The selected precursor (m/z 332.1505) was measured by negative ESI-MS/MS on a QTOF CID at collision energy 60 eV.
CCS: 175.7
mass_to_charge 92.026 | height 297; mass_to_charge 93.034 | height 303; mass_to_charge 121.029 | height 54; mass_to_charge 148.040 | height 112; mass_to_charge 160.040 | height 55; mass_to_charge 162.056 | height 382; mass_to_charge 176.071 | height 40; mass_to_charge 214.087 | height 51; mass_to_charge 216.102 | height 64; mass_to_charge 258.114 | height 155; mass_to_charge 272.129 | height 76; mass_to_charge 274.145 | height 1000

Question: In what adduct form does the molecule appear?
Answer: [M-H]-
Question: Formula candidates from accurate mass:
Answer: C10H25ClFN5O4 (-0.4 ppm), C18H23NO5 (+0.5 ppm), C11H20F5N5O (-3.1 ppm); 39 CHNOPSFCl formulas within 10 ppm
Question: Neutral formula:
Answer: C18H23NO5
Question: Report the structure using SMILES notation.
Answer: c1c(OCC(=O)O)cccc1C(=O)N1CCC2(CCOCC2)C1C
